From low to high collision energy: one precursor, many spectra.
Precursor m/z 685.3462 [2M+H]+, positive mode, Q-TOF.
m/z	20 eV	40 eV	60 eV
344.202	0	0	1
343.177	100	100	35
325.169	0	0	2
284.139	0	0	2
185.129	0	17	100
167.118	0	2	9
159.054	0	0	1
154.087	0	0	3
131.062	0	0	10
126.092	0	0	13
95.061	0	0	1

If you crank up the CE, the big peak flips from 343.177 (C18H23N4O3+) to 185.129 (C9H17N2O2+).
What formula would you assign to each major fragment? 343.177 C18H23N4O3+; 185.129 C9H17N2O2+; 131.062 C8H7N2+; 126.092 C7H12NO+. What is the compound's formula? C18H22N4O3. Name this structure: (3aR,7aR)-2-[2-(1H-indazol-6-yl)acetyl]-N-methyl-octahydropyrano[3,4-c]pyrrole-7a-carboxamide. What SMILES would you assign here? CNC(=O)C12CCOCC1CN(C(=O)Cc1ccc3cn[nH]c3c1)C2.
